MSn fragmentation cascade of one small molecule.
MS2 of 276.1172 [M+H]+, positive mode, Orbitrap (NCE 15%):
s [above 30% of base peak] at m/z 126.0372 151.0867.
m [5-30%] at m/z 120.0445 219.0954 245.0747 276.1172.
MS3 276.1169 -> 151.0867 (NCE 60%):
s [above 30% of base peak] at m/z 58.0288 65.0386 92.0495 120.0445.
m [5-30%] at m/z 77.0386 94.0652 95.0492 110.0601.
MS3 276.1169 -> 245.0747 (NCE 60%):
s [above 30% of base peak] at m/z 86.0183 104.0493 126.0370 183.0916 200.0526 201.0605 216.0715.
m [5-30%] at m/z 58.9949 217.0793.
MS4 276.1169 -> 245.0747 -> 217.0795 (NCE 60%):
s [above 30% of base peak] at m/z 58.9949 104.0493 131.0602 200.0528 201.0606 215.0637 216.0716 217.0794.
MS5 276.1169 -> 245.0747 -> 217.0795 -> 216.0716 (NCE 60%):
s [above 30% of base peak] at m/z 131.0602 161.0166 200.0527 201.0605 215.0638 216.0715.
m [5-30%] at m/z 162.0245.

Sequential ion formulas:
C14H18N3OS+ -(C6H7NS)-> C8H11N2O+
C14H18N3OS+ -(CH5N)-> C13H13N2OS+ -(CO)-> C12H13N2S+ -(H)-> C12H12N2S+
{"formula": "C14H17N3OS", "smiles": "CNC(=O)c1ccc(NCc2nc(C)c(C)s2)cc1"}
